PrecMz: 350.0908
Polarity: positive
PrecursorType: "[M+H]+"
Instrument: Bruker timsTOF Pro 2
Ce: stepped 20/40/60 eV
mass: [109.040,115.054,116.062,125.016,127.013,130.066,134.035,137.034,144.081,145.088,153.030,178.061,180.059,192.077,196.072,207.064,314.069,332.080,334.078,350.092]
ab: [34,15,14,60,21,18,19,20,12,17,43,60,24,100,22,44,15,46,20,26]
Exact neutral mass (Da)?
349.0829
Write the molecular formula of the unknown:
C16H16ClN3O4
Formula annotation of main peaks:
192.077 C9H10N3O2+; 178.061 C8H8N3O2+; 125.016 C7H6Cl+
Structure, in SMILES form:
Cn1ncc(C(=O)O)c1C(=O)N1CCOC(c2ccc(Cl)cc2)C1
